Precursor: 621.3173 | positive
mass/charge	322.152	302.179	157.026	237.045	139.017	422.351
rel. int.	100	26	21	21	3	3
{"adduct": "[2M+Na]+", "formula": "C17H21N3O2", "fragments": "322.152 C17H21N3NaO2+, 157.026 C8H6NaO2+", "smiles": "Cn1nccc1C1CCN(Cc2ccccc2C(=O)O)CC1", "instrument": "Bruker timsTOF Pro 2", "collision_energy": "60 eV", "ccs": "237.2"}
